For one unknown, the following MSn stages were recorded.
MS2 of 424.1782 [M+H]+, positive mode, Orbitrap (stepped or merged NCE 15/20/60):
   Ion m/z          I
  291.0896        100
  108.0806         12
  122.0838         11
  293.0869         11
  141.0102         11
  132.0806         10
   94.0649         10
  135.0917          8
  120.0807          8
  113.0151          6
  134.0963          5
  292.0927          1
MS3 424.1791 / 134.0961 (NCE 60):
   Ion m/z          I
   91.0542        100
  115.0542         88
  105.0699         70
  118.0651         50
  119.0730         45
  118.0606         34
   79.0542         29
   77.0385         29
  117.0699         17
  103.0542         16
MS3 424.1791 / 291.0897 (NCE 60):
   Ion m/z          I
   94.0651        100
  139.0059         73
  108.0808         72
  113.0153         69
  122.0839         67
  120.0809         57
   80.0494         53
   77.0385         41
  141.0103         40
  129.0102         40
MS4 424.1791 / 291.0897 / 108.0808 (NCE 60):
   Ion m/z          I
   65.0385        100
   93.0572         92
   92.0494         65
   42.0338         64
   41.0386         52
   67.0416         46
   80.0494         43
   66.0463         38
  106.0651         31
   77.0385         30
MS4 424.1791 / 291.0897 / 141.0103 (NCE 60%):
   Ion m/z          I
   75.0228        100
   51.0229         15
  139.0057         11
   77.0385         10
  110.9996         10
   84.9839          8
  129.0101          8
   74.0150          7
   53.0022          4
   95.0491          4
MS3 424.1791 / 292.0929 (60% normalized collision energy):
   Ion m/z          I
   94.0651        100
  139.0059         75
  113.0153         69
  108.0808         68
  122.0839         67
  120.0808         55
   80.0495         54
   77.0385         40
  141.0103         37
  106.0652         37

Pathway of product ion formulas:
C24H27ClN3O2+, minus C15H15ClN2O2 gives C9H12N+
C24H27ClN3O2+, minus C9H11N gives C15H16ClN2O2+, minus C8H6ClNO2 gives C7H10N+
C24H27ClN3O2+, minus C9H11N gives C15H16ClN2O2+, minus C8H10N2O gives C7H6ClO+
Formula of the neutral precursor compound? C24H26ClN3O2. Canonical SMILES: c1(Cl)ccc(OCC(=O)NCC(c2cccn2C)N2CCc3ccccc3C2)cc1.
